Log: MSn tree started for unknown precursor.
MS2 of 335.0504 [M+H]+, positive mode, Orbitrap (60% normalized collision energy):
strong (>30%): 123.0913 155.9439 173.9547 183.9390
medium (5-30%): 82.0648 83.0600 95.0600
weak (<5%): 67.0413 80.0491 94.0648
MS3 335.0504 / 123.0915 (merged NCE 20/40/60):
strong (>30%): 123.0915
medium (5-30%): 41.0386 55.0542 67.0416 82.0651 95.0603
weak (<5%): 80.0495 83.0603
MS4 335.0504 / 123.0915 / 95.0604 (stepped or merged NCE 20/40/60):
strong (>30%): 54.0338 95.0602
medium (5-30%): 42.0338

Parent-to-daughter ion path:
C14H16BrN4O+, minus C7H5BrN2O gives C7H11N2+, minus C2H4 gives C5H7N2+
Formula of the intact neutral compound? C14H15BrN4O
Annotated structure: Cc1nccn1CC1CN(C(=O)c2cncc(Br)c2)C1
